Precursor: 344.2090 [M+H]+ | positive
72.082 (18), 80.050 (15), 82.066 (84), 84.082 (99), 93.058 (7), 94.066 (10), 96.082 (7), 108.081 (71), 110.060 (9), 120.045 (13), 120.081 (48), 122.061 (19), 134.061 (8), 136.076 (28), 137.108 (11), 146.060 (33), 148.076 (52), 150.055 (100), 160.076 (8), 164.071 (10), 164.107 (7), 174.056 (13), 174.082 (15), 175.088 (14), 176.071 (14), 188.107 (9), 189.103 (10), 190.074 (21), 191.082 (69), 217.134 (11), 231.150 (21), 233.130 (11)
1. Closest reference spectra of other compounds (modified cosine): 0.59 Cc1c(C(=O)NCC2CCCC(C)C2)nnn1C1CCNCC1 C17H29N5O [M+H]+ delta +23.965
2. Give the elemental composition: C18H25N5O2
3. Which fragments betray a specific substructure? 84.082 = tetrahydropyridinium (piperidine type)
4. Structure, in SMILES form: CCCOc1ccccc1NC(=O)c1nnn(C2CCNCC2)c1C
5. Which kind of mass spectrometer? Bruker timsTOF Pro 2
6. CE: 40 eV
7. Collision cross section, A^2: 198.8
